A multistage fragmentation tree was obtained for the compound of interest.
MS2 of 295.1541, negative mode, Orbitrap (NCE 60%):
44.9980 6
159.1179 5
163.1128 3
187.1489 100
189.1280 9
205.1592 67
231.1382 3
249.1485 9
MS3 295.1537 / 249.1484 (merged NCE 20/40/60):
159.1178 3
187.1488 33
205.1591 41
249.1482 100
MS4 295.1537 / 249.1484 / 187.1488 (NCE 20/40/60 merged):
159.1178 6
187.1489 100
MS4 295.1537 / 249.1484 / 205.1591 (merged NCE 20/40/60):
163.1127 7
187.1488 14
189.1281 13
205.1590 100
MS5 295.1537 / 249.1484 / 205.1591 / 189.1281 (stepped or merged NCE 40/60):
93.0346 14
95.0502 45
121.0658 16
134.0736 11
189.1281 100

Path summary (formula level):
C16H23O5-, minus CH2O2 gives C15H21O3-, minus CH2O3 gives C14H19-
C16H23O5-, minus CH2O2 gives C15H21O3-, minus CO2 gives C14H21O-, minus CH4 gives C13H17O-
Precursor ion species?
[M+HCOO]-
Suggest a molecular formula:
C15H22O3
SMILES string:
CC1CCC2C(C(=O)O)=CC3(O)CC(C)(C)CC123
